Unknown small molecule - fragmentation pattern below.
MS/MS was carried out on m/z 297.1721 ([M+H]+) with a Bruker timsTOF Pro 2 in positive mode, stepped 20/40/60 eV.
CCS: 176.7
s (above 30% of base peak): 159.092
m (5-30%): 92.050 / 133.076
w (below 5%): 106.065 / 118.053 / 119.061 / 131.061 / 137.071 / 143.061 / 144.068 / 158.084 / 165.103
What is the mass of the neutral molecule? 296.1637
Precursor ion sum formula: C17H21N4O+
MS2 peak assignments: 159.092 C10H11N2+, 133.076 C8H9N2+, 92.050 C6H6N+
Looking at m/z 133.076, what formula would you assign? C8H9N2+
Neutral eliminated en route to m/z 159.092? C7H10N2O
What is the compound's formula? C17H20N4O
Number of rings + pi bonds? 10
Functional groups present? aniline nitrogen; benzene ring; pyridine; imidazole
SMILES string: CCOc1ccc(NC(C)c2nc3ccccc3n2C)cn1
